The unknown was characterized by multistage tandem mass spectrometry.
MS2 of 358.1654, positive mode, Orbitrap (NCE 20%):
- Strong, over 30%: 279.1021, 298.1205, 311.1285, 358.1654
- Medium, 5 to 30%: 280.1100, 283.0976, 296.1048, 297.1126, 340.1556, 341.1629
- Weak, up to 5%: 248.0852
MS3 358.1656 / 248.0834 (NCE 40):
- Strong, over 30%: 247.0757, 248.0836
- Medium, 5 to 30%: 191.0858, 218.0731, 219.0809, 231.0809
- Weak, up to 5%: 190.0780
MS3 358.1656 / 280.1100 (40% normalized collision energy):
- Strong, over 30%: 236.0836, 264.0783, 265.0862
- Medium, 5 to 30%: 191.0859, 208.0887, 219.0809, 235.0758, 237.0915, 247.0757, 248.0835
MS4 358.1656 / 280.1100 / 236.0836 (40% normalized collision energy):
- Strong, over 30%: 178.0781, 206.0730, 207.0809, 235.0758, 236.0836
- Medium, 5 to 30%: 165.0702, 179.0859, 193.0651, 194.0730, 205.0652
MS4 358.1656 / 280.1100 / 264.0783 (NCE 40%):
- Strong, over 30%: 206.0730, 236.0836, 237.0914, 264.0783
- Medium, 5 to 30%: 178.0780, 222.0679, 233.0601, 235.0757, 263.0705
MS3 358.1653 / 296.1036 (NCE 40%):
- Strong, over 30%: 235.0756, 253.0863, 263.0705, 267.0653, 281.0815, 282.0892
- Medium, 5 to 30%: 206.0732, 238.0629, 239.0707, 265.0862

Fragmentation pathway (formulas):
C20H24NO5+, minus C3H12NO3 gives C17H12O2+
C20H24NO5+, minus C2H8NO2 gives C18H16O3+, minus C2H4O gives C16H12O2+
C20H24NO5+, minus C2H8NO2 gives C18H16O3+, minus CH4 gives C17H12O3+
C20H24NO5+, minus C2H8NO gives C18H16O4+
Precursor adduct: [M+H]+. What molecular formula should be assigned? C20H23NO5. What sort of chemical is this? Alkaloids and derivatives / Aporphines. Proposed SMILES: COc1cc2c(cc1O)CC1c3c(cc(OC)c(OC)c3-2)CC[N+]1(C)[O-]. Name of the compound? Rogersine beta-N-oxide.
